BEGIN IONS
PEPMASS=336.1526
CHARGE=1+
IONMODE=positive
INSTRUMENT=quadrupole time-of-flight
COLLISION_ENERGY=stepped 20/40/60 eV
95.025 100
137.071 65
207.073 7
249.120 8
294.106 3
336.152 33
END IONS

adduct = [M+H]+
formula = C17H19F2N3O2
smiles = CC(C)n1cc(C(=O)N2CCOC(c3ccc(F)c(F)c3)C2)cn1
